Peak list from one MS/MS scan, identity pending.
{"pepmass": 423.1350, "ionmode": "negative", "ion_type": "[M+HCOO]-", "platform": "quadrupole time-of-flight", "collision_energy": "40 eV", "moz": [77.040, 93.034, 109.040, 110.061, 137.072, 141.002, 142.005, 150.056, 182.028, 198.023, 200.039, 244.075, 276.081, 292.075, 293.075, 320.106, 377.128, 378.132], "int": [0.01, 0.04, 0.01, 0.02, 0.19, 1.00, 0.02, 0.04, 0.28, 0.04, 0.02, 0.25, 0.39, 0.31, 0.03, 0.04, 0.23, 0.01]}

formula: C17H22N4O4S
smiles: CCn1cc(C2CN(S(=O)(=O)c3ccc(C(=O)NC)cc3)CCO2)cn1
